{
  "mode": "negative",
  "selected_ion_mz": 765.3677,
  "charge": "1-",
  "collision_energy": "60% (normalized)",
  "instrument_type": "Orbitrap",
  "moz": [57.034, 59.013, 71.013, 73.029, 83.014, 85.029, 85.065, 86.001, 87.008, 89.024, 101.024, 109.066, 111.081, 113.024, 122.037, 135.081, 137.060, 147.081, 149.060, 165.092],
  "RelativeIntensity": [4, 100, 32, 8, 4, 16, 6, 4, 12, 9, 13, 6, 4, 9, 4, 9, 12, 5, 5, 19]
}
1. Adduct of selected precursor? [M+HCOO]-
2. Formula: C38H56O13
3. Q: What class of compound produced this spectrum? Steroidal glycosides
4. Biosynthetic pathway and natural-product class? Terpenoids; Triterpenoids
5. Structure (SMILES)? CC(=O)OC(C)(C)C=CC(=O)C(C)(O)C1C(O)CC2(C)C3CC=C4C(CC(OC5OC(CO)C(O)C(O)C5O)C(=O)C4(C)C)C3(C)C(=O)CC12C
6. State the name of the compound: Arvenin I
7. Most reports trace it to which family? Cucurbitaceae
